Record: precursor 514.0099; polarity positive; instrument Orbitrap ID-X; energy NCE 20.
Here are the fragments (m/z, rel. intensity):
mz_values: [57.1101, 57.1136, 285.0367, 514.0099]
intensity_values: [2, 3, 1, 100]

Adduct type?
[M]+
Formula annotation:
C18H18N4O6S4
Sum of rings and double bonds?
12
